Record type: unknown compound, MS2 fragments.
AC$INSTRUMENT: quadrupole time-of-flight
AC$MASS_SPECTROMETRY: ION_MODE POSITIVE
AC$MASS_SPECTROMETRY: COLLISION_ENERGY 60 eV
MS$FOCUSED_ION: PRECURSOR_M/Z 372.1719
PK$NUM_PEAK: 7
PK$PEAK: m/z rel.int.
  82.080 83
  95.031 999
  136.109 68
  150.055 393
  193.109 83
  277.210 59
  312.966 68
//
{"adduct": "[M+H]+", "neutral_mass": "371.1645", "precursor_ion": "C20H23FN3O3+", "fragments": "150.055 C8H8NO2+", "formula": "C20H22FN3O3", "rdbe": "11", "groups": "amide; benzene ring; pyridine; aryl fluoride", "smiles": "CCc1c[nH]c(=O)c(C(=O)N2CCCN(C(=O)c3ccccc3F)CC2)c1"}
